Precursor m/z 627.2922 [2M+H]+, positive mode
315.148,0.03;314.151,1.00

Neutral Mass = 313.1426
Formula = C17H19N3O3
Fragments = 314.151 C17H20N3O3+
Instrument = Bruker timsTOF Pro 2
Collision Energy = 20 eV
Ccs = 253.4
